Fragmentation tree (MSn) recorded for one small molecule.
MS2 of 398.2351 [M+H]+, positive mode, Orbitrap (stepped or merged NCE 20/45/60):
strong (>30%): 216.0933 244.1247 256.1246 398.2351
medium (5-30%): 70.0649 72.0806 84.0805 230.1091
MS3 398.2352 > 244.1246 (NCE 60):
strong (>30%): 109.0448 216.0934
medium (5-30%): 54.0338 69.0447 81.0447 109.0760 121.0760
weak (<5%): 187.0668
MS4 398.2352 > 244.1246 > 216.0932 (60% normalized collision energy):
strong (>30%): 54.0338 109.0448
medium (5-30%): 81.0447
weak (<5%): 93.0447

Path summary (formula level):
C22H29FN5O+ -(C8H14N2O)-> C14H15FN3+ -(C2H4)-> C12H11FN3+
Question: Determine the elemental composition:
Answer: C22H28FN5O
Question: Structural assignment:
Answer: O=C(CN1CCCN(c2ccnc(Cc3ccc(F)cc3)n2)CC1)N1CCCC1
